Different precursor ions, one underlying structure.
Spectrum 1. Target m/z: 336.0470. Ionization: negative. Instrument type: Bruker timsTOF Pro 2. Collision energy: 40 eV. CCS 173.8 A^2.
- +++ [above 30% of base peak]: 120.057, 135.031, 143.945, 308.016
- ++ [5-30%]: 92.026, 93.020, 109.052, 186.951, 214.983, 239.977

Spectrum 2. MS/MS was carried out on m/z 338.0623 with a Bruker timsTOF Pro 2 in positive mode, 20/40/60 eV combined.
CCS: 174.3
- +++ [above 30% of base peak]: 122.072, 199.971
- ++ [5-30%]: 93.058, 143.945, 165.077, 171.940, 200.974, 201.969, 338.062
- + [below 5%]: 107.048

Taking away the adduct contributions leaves 337.0543 from 336.0470 as [M-H]-; 337.0550 from 338.0623 as [M+H]+.
Give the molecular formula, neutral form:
C13H16BrN5O
Can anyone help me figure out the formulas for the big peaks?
from the [M+H]+ precursor, 199.971 C7H7BrNO+; 171.940 C5H3BrNO+; 143.945 C4H3BrN+; 122.072 C6H8N3+; 93.058 C6H7N+
Top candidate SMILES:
CCn1cc(Br)cc1C(=O)NC1(c2nnc[nH]2)CCC1
What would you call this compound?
4-bromo-1-ethyl-N-[1-(4H-1,2,4-triazol-3-yl)cyclobutyl]-1H-pyrrole-2-carboxamide
